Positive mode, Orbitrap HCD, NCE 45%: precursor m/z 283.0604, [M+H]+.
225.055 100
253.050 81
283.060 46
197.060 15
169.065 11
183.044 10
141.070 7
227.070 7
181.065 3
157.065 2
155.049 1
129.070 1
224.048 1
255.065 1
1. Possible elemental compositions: C6H14ClF3N4OS (+0.8 ppm), C16H10O5 (+1.1 ppm), C10H16Cl2N2O3 (-2.4 ppm); 24 CHNOPSFCl formulas within 5 ppm
2. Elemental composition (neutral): C16H10O5
3. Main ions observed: 253.050 C15H9O4+; 227.070 C14H11O3+; 225.055 C14H9O3+
4. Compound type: Isoflavonoids
5. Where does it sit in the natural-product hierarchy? Shikimates and Phenylpropanoids / Isoflavonoids
6. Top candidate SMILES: O=c1c(-c2ccc3c(c2)OCO3)coc2cc(O)ccc12
7. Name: Pseudobaptigenin
8. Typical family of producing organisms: Fabaceae
